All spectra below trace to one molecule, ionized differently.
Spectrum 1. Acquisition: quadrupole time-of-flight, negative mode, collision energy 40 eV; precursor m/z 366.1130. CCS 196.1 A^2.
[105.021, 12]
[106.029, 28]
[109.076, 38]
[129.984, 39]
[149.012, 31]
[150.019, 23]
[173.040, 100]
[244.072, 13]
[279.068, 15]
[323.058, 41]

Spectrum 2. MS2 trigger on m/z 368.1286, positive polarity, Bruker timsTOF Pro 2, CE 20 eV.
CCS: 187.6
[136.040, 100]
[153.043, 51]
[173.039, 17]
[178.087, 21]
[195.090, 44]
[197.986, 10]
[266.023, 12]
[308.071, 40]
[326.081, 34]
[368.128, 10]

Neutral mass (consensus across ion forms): 367.1203 from 366.1130 as [M-H]-; 367.1213 from 368.1286 as [M+H]+
Q: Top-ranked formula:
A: C16H21N3O5S
Q: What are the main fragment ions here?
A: from the [M+H]+ precursor, 326.081 C13H16N3O5S+; 308.071 C13H14N3O4S+; 266.023 C10H8N3O4S+; 178.087 C10H12NO2+; 136.040 C7H6NO2+
Q: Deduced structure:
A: CC(C)Oc1ccc(C(=O)O)cc1NS(=O)(=O)c1cnn(C(C)C)c1
